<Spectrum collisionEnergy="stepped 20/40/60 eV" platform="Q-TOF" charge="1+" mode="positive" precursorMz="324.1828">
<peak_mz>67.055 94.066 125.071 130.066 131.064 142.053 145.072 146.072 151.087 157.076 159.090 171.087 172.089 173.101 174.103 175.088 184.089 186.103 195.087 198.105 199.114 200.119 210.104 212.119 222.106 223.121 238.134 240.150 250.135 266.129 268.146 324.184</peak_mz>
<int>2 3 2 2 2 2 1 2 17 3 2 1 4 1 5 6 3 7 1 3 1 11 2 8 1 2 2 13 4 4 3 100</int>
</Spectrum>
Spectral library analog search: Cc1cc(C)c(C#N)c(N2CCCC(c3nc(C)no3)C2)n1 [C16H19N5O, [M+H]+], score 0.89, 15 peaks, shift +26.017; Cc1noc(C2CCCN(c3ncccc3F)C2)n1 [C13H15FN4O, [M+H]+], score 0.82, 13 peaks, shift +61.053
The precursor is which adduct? [M+H]+
Candidate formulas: C18H21N5O (+2.8 ppm), C13H21F4N5 (+6.9 ppm), C17H25NO5 (+7.0 ppm), C15H27F2NO2S (+7.6 ppm); 21 CHNOPSFCl formulas within 10 ppm
Predicted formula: C18H21N5O
Ion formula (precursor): C18H22N5O+
Product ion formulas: 266.129 C16H16N3O+; 240.150 C15H18N3+; 212.119 C13H14N3+; 200.119 C12H14N3+; 186.103 C11H12N3+; 174.103 C10H12N3+; 172.089 C10H10N3+; 151.087 C8H11N2O+
Please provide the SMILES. Cc1noc(C2CCCN(c3nc4c(cc3C#N)CCCC4)C2)n1
